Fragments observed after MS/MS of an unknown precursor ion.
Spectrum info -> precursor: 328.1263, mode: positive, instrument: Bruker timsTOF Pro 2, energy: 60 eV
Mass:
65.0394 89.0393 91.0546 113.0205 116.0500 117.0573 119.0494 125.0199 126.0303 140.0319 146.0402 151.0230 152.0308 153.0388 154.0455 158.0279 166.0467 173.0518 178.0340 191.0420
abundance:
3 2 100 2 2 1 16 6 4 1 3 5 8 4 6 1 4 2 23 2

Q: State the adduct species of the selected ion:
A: [M+H]+
Q: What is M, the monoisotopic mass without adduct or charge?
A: 327.1183
Q: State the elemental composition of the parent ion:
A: C18H16F2N3O+
Q: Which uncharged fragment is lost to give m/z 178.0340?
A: C9H12NO
Q: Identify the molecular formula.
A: C18H15F2N3O
Q: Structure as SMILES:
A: Cc1ccccc1C(=O)Nc1cc(C)n(-c2ccc(F)cc2F)n1
